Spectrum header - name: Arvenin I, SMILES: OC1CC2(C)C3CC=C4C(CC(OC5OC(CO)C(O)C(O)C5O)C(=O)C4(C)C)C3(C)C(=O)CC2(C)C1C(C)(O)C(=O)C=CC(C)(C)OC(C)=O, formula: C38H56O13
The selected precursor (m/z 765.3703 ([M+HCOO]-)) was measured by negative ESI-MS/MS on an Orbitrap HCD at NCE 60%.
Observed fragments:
MAJOR (> 30 %):
71.0135 [C3H3O2-]	59.0135 [C2H3O2-]
MODERATE (5–30 %):
165.0916 [C10H13O2-]	137.0604 [C8H9O2-]	113.0241 [C5H5O3-]	101.0240 [C4H5O3-]	87.0084 [C3H3O3-]	85.0291 [C4H5O2-]
